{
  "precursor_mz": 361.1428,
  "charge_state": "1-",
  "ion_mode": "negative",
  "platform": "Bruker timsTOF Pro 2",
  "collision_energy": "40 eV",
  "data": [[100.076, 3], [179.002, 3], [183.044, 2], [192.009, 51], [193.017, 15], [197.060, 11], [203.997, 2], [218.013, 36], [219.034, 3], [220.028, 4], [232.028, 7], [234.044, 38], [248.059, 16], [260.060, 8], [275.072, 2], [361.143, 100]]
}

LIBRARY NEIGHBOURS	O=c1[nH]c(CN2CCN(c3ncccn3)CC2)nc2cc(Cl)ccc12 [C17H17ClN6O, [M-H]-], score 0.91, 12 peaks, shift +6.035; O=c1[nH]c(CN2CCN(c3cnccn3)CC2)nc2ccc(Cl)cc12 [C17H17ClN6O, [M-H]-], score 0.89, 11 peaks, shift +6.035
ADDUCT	[M-H]-
FORMULA	C18H23ClN4O2
GROUPS	amide, tertiary amine, benzene ring, piperazine, pyrimidine, aryl chloride
SMILES	CC(C)(C)C(=O)N1CCN(Cc2nc3ccc(Cl)cc3c(=O)[nH]2)CC1
NAME	6-chloro-2-{[4-(2,2-dimethylpropanoyl)piperazin-1-yl]methyl}-3,4-dihydroquinazolin-4-one
